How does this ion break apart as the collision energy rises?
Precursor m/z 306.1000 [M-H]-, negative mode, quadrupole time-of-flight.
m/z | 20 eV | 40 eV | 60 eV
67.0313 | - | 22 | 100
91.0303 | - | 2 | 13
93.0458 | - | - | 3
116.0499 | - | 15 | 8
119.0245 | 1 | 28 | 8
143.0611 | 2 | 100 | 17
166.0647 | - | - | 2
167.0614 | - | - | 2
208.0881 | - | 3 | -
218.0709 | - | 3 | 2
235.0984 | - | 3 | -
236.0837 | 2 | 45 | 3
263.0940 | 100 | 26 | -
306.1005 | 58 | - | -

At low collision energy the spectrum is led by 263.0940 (C15H11N4O-); at high energy, 67.0313 (C3H3N2-) takes over.
- Assign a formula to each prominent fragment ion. 263.0940 C15H11N4O-; 143.0611 C9H7N2-; 119.0245 C6H3N2O-; 91.0303 C5H3N2-; 67.0313 C3H3N2-
- Formula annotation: C16H13N5O2
- Can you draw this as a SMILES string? NC(=O)c1cccc(NC(=O)c2cccc(-n3cccn3)c2)n1
